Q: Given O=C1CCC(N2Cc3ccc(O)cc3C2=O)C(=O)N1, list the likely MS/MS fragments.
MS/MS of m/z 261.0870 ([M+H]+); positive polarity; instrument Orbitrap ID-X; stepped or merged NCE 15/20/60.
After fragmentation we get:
strong (>30%): 150.0548 [C8H8NO2+]
medium (5-30%): 84.0442 [C4H6NO+] 107.0490 [C7H7O+] 132.0444 [C8H6NO+] 160.0757 [C10H10NO+] 188.0706 [C11H10NO2+] 261.0867 [C13H13N2O4+]
weak (<5%): 148.0391 [C8H6NO2+] 216.0657 [C12H10NO3+] 233.0921 [C12H13N2O3+]
